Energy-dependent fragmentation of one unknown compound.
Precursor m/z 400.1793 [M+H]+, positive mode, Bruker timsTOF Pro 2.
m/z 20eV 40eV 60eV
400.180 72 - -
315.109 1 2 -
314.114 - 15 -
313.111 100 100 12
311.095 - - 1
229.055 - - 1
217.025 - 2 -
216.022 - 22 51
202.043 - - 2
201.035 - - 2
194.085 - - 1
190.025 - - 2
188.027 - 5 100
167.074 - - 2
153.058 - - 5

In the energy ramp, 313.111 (C18H18ClN2O+) starts as the base peak and 188.027 (C11H7ClN+) ends as it.
Fragment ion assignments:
313.111 C18H18ClN2O+, 216.022 C12H7ClNO+, 188.027 C11H7ClN+
Which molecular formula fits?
C22H26ClN3O2
Structure, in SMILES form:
c1(-c2ccc(Cl)c(C(=O)N3CCCCC3CN3CCOCC3)c2)ccccn1
